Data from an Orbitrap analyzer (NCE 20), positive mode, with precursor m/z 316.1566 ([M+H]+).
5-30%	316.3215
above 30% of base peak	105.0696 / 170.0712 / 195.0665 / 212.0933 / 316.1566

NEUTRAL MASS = 315.1484
PRECURSOR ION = C19H18N5+
FRAGMENTS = 212.0933 C11H10N5+, 195.0665 C11H7N4+, 170.0712 C10H8N3+
FORMULA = C19H17N5
SMILES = CC(N=C(NC#N)Nc1cccc2ncccc12)c1ccccc1
